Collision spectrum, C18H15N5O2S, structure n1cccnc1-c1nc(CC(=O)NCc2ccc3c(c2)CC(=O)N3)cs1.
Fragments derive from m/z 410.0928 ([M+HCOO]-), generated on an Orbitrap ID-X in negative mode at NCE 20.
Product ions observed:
(41.9981,4) = CNO-
(44.9977,15)
(144.0448,20)
(219.0339,10) = C9H7N4OS-
(364.0869,100) = C18H14N5O2S-
